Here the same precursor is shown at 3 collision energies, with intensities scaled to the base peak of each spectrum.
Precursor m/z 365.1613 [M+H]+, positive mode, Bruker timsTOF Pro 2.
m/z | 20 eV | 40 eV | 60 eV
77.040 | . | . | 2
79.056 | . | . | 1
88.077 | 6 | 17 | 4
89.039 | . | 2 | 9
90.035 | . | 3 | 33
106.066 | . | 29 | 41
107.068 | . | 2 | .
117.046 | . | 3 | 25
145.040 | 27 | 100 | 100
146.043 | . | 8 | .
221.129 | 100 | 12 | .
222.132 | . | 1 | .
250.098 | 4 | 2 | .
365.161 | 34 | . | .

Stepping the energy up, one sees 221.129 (C12H17N2O2+) lose its lead to 145.040 (C8H5N2O+).
FRAGMENTS	221.129 C12H17N2O2+, 145.040 C8H5N2O+, 117.046 C7H5N2+, 106.066 C7H8N+, 90.035 C6H4N+, 88.077 C4H10NO+
FORMULA	C20H20N4O3
SMILES	O=C(Nc1ccc(CC(=O)N2CCOCC2)cc1)c1n[nH]c2ccccc12
